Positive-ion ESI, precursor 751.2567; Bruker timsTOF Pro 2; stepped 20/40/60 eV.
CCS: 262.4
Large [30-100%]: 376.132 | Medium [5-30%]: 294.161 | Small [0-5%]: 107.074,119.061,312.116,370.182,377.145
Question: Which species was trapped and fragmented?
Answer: [2M+H]+
Question: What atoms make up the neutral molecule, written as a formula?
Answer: C18H21N3O4S
Question: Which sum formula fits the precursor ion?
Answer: C36H43N6O8S2+
Question: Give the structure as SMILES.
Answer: Cn1cc(NS(=O)(=O)c2cc(C(=O)O)cc3c2CCCC3)c(C2CC2)n1
Question: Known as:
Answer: 4-[(3-cyclopropyl-1-methyl-1H-pyrazol-4-yl)sulfamoyl]-5,6,7,8-tetrahydronaphthalene-2-carboxylic acid
